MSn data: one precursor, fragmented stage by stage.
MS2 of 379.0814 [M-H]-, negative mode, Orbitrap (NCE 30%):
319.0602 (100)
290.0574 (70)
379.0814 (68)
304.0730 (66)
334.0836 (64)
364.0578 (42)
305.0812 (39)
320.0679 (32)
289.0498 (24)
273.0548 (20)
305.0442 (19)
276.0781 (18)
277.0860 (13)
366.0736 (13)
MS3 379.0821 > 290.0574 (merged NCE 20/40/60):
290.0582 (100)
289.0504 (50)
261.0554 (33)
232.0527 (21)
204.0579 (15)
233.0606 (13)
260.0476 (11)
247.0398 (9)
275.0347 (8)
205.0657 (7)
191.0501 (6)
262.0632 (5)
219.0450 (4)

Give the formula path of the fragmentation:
C21H15O7- -(C3H5O3)-> C18H10O4-
Empirical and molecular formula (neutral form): C21H16O7
Which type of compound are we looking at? Lignans, neolignans and related compounds / Arylnaphthalene lignans
Origin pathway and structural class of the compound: Shikimates and Phenylpropanoids; Lignans; Arylnaphthalene and aryltetralin lignans
In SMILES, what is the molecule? COc1cc2c(O)c3c(c(-c4ccc5c(c4)OCO5)c2cc1OC)C(=O)OC3
Name: Diphyllin
What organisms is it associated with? Cleistanthus collinus, Justicia procumbens, Taiwania cryptomerioides, Haplophyllum vulcanicum, among others
